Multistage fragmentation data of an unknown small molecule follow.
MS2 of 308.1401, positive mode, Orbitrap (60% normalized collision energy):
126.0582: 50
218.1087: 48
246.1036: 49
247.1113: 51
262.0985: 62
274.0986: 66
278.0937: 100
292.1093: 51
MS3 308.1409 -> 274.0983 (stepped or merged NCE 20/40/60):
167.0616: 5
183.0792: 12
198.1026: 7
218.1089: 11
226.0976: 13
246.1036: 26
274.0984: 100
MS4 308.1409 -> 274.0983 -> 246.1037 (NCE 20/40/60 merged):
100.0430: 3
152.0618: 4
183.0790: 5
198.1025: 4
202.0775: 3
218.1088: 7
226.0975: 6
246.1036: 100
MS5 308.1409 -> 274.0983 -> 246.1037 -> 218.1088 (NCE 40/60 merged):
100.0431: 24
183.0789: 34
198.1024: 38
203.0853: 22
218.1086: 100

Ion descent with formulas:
C15H19FN3O3+ -(CH6O)-> C14H13FN3O2+ -(CO)-> C13H13FN3O+ -(CO)-> C12H13FN3+
Precursor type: [M+H]+
Based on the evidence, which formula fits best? C15H18FN3O3
SMILES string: CCc1ncnc(Nc2cc(OC)c(OC)c(OC)c2)c1F
